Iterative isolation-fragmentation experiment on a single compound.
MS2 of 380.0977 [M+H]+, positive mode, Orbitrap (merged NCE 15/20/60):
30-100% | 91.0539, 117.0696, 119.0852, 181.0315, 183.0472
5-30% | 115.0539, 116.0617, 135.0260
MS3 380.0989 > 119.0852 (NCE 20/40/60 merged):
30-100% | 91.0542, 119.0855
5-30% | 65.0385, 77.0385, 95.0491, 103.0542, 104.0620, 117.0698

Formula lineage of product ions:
C18H22NO4S2+ -(C9H11NO4S2)-> C9H11+
Question: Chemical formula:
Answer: C18H21NO4S2
Question: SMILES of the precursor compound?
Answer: Cc1ccc(CCS(=O)(=O)NC2CS(=O)(=O)Cc3ccccc32)cc1
